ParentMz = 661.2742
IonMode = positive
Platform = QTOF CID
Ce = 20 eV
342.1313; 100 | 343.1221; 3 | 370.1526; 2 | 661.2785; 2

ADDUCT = [2M+Na]+
FORMULA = C17H21NO5
FRAGMENTS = 342.1313 C17H21NNaO5+
